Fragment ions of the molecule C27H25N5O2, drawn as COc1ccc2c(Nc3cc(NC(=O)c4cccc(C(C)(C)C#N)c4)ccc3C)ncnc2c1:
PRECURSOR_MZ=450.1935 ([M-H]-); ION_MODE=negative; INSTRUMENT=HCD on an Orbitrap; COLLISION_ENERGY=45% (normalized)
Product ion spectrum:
450.1917 100 C27H24N5O2-
435.1675 6 C26H21N5O2-
434.1602 70 C26H20N5O2-
423.1797 5 C26H23N4O2-
420.1448 90 C25H18N5O2-
419.1490 16 C26H19N4O2-
408.1579 14 C25H20N4O2-
305.1026 41 C17H13N4O2-
291.0874 19 C16H11N4O2-
275.0560 5
